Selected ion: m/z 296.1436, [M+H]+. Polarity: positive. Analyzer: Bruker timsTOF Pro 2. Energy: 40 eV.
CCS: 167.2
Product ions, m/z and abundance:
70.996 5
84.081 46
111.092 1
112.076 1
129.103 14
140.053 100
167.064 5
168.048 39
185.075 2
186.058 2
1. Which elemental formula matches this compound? C14H21N3O2S
2. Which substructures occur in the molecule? amide, lactam, thiazole
3. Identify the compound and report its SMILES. CC(C)c1nc(CC(=O)NC2CCCCNC2=O)cs1
4. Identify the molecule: N-(2-oxoazepan-3-yl)-2-[2-(propan-2-yl)-1,3-thiazol-4-yl]acetamide
